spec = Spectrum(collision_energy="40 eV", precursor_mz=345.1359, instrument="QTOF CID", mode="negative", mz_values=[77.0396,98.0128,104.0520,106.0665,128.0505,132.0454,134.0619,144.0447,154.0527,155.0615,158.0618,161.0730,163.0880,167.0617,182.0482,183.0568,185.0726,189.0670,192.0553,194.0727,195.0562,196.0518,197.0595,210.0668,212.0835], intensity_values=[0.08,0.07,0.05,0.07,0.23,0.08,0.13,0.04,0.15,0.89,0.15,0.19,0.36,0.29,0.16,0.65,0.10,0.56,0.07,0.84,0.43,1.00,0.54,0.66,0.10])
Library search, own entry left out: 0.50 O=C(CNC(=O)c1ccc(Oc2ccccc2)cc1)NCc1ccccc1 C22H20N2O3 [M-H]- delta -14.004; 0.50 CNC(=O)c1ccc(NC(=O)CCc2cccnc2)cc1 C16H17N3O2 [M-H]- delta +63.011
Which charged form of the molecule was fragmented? [M-H]-
Assigned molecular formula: C20H18N4O2
What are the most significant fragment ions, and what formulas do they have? 210.0668 C12H8N3O-, 196.0518 C11H6N3O-, 195.0562 C12H7N2O-, 194.0727 C12H8N3-, 189.0670 C10H9N2O2-, 183.0568 C11H7N2O-, 163.0880 C9H11N2O-, 155.0615 C10H7N2-
Candidate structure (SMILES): O=C(CNC(=O)c1ccccc1-c1cncnc1)NCc1ccccc1
